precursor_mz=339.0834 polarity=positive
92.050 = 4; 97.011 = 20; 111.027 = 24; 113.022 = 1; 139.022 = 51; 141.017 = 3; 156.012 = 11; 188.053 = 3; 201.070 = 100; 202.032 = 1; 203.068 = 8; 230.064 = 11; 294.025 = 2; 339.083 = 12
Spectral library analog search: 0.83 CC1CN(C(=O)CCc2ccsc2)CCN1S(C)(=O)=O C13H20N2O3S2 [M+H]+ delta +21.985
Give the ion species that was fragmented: [M+H]+
Possible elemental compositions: C15H18N2O3S2 (+0.7 ppm), C12H16F2N2O5S (+3.9 ppm), C10H18F4N2O2S2 (+4.6 ppm), C7H21Cl2N6O3P (-8.5 ppm), C10H16FN4O6P (-8.9 ppm); 108 CHNOPSFCl formulas within 10 ppm
What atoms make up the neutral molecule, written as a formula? C15H18N2O3S2
Canonical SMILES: c1(CCC(=O)Nc2cccc(S(=O)(=O)N(C)C)c2)ccsc1
MS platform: Bruker timsTOF Pro 2
Which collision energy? 20 eV
CCS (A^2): 175.2
